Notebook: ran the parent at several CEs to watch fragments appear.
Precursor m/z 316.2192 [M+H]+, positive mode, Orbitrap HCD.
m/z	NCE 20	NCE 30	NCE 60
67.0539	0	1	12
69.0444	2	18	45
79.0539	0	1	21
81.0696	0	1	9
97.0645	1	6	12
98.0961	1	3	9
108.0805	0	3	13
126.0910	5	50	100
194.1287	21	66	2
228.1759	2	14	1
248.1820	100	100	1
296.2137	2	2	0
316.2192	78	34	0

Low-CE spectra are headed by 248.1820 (C13H24F2NO+); high-CE spectra are headed by 126.0910 (C7H12NO+).
{"fragments": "248.1820 C13H24F2NO+; 228.1759 C13H23FNO+; 194.1287 C10H16N3O+; 126.0910 C7H12NO+; 108.0805 C7H10N+; 97.0645 C6H9O+; 79.0539 C6H7+; 69.0444 C3H5N2+", "formula": "C16H27F2N3O", "smiles": "CCC(F)(F)C(C)(C)CNC1CC(Cn2ccnc2)CC1O"}
